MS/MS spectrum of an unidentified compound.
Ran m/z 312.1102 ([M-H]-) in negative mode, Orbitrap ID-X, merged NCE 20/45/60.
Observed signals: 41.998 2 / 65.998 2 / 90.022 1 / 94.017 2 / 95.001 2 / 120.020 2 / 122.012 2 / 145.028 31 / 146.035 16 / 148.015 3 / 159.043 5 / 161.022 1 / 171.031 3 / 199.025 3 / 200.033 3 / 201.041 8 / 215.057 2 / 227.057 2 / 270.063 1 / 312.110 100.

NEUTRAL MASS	313.1175
FRAGMENTS	201.041 C9H5N4O2-, 200.033 C9H4N4O2-, 146.035 C7H4N3O-, 145.028 C7H3N3O-
DIAGNOSTIC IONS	41.998 = cyanate
FORMULA	C15H15N5O3
SMILES	O=C(c1cc2c(=O)nc[nH]c2cn1)N1CCN(C2CC2)C(=O)C1
